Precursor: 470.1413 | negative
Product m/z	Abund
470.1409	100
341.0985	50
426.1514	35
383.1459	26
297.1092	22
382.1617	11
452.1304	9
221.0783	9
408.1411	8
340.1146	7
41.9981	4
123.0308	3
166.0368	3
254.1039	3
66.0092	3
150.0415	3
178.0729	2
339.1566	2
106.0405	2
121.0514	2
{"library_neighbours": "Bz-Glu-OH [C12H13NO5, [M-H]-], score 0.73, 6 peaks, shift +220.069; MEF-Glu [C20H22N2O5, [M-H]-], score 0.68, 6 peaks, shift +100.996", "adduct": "[M-H]-", "formula": "C20H21N7O7", "fragments": "426.1514 C19H20N7O5-; 383.1459 C18H19N6O4-; 341.0985 C15H13N6O4-", "smiles": "c1cc(N2CC3CNc4[nH]c(N)nc(=O)c4N3C2=O)ccc1C(=O)NC(CCC(=O)O)C(=O)O", "instrument": "Orbitrap ID-X", "collision_energy": "NCE 20/30/60 merged"}
